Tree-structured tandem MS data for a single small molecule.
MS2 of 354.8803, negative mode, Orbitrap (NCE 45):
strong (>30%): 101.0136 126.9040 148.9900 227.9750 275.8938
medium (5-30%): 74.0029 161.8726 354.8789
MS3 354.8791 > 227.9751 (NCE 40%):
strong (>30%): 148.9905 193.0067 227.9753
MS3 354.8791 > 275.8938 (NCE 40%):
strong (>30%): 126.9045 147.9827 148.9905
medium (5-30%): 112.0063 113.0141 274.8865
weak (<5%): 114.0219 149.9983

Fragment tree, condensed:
C8H5ClIN2O2S- -(I)-> C8H5ClN2O2S-
C8H5ClIN2O2S- -(CH3O2S)-> C7H2ClIN2-
How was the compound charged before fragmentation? [M-H]-. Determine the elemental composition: C8H6ClIN2O2S. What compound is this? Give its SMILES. Clc1cc2[nH]c(S(C)(=O)=O)nc2cc1I.
